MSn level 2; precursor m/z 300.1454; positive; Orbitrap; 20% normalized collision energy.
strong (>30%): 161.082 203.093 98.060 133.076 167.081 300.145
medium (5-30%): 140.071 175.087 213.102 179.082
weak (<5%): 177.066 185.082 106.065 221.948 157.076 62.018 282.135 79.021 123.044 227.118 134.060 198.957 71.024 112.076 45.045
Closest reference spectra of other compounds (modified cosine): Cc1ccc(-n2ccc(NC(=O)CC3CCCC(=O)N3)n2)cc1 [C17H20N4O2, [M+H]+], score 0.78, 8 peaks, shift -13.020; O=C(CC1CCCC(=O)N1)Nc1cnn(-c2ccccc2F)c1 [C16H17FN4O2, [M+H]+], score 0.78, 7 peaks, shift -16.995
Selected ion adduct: [M+H]+
exact_mass_neutral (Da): 299.1382
What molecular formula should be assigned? C15H17N5O2
Peak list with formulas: 203.093 C10H11N4O+, 185.082 C10H9N4+, 161.082 C8H9N4+, 140.071 C7H10NO2+, 98.060 C5H8NO+
Rings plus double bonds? 10
Report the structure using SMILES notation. O=C(CC1CCCC(=O)N1)Nc1cn(-c2ccccc2)nn1
